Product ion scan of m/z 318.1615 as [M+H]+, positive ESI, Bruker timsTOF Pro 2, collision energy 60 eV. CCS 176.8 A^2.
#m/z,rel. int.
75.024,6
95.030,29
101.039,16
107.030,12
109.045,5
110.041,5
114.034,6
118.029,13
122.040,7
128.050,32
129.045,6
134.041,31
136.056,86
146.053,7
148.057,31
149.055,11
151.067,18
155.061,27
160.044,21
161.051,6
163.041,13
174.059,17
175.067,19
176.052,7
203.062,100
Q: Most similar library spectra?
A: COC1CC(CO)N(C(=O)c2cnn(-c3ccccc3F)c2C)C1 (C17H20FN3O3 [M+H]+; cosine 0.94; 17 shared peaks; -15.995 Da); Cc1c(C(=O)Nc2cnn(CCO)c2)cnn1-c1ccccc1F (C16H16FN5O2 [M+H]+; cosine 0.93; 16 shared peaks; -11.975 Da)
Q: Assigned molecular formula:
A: C17H20FN3O2
Q: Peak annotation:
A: 203.062 C11H8FN2O+, 175.067 C10H8FN2+, 174.059 C10H7FN2+, 161.051 C9H6FN2+, 160.044 C9H5FN2+, 155.061 C10H7N2+, 109.045 C7H6F+, 95.030 C6H4F+
Q: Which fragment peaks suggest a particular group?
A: 109.045 = fluorobenzyl
Q: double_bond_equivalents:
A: 9
Q: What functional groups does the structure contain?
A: amide; benzene ring; pyrazole; aryl fluoride
Q: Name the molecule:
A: 1-(2-fluorophenyl)-5-methyl-N-[(oxan-3-yl)methyl]-1H-pyrazole-4-carboxamide
Q: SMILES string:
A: c1(F)ccccc1-n1ncc(C(=O)NCC2CCCOC2)c1C
